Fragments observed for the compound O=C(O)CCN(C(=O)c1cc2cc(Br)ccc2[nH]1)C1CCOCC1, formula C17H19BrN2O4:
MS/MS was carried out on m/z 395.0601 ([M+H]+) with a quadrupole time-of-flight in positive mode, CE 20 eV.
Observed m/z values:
strong (>30%): 174.1122 114.0919
medium (5-30%): 221.9545 156.1027 313.0014
weak (<5%): 247.1196 217.1253 207.9761
CCS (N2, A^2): 262.7
